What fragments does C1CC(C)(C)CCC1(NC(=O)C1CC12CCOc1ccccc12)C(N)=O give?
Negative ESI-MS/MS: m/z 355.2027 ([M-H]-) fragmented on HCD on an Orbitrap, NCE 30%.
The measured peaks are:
    x:355.202 RelativeIntensity:32 label:C21H27N2O3-
    x:337.192 RelativeIntensity:78 label:C21H25N2O2-
    x:195.113 RelativeIntensity:20 label:C10H15N2O2-
    x:193.134 RelativeIntensity:15 label:C11H17N2O-
    x:185.060 RelativeIntensity:12 label:C12H9O2-
    x:183.068 RelativeIntensity:2 label:C12H9NO-
    x:169.134 RelativeIntensity:100 label:C9H17N2O-
    x:159.081 RelativeIntensity:86 label:C11H11O-
    x:141.070 RelativeIntensity:8 label:C11H9-
    x:41.998 RelativeIntensity:2 label:CNO-
